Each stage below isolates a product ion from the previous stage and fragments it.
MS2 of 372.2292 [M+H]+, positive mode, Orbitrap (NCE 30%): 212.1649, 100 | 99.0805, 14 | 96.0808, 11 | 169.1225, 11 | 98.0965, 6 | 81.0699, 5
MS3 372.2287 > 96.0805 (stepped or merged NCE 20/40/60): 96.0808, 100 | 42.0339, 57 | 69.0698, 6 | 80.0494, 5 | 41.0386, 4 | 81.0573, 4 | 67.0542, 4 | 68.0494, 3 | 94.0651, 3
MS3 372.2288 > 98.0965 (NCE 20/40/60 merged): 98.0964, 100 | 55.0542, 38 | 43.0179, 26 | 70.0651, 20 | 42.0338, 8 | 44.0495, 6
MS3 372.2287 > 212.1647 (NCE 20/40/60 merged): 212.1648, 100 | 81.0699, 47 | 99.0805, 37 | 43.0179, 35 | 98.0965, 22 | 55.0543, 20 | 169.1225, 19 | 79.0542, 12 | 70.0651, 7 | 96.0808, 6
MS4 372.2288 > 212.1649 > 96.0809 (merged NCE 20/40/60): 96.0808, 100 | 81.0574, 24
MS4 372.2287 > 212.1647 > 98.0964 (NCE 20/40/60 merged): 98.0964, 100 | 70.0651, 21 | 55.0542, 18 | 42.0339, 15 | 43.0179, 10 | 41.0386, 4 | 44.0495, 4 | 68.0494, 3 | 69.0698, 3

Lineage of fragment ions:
C21H30N3O3+ -(C15H20N2O3)-> C6H10N+
C21H30N3O3+ -(C15H18N2O3)-> C6H12N+
C21H30N3O3+ -(C9H8N2O)-> C12H22NO2+ -(C6H12O2)-> C6H10N+
C21H30N3O3+ -(C9H8N2O)-> C12H22NO2+ -(C6H10O2)-> C6H12N+
1. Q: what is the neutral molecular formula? C21H29N3O3
2. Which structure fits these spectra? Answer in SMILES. o1c(CN2CCC(OCC3CCCCO3)CC2)nnc1-c1ccc(C)cc1
